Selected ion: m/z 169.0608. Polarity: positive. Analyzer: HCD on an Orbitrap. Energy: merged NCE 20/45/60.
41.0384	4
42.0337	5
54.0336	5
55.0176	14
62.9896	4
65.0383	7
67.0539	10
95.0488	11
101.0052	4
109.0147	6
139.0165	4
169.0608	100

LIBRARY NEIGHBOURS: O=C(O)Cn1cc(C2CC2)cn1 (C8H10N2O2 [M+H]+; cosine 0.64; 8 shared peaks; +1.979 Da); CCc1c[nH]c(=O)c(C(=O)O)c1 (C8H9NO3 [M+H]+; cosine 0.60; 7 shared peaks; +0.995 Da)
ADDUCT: [M+H]+
CANDIDATE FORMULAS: C7H8N2O3 (+0.2 ppm), C5H10F2N2S (+1.5 ppm)
FORMULA: C7H8N2O3
RDBE: 5
SMILES: Cc1n[nH]c(=O)c(C(=O)O)c1C
NAME: 5,6-dimethyl-3-oxo-2,3-dihydropyridazine-4-carboxylic acid
